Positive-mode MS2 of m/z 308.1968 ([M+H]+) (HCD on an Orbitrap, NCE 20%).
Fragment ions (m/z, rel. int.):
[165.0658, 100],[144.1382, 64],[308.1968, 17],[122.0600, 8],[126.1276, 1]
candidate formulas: C16H25N3O3 (-0.2 ppm), C14H27F2N3S (+0.5 ppm), C9H25N9OS (-2.5 ppm), C10H26N7O2P (+3.1 ppm), C13H26FN3O4 (-3.9 ppm); 7 CHNOPSFCl formulas within 5 ppm
formula: C16H25N3O3
smiles: COc1ccc(CNC(=O)N2CCC(O)CC(C)(C)C2)nc1
